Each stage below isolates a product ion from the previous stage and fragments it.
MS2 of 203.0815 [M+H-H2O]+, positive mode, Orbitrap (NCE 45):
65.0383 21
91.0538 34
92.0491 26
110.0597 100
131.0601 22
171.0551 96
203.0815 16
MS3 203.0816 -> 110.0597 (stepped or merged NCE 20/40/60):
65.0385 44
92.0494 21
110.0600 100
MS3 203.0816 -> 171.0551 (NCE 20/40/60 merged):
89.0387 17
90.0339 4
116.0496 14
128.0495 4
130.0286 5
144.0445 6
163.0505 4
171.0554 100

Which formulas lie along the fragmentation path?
C11H11N2O2+ -(C5H3NO)-> C6H8NO+
C11H11N2O2+ -(CH4O)-> C10H7N2O+
Q: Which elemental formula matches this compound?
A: C11H12N2O3
Q: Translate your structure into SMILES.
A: O=C(O)C1CC(=O)N(Cc2ccccn2)C1
